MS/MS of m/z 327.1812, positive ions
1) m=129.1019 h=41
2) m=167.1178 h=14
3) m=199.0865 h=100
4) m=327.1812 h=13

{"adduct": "[M+H]+", "neutral_mass": "326.1743", "candidate_formulas": "C18H22N4O2 (-1.1 ppm), C9H24FN8O2P (-1.4 ppm), C13H22F4N4O (+2.9 ppm), C12H28Cl2N6 (-4.1 ppm); 17 CHNOPSFCl formulas within 5 ppm", "formula": "C18H22N4O2", "fragments": "199.0865 C12H11N2O+, 129.1019 C6H13N2O+", "name": "N1-(2-ethylquinolin-4-yl)piperidine-1,3-dicarboxamide", "smiles": "CCc1cc(NC(=O)N2CCCC(C(N)=O)C2)c2ccccc2n1", "instrument": "Orbitrap ID-X", "collision_energy": "NCE 20%"}
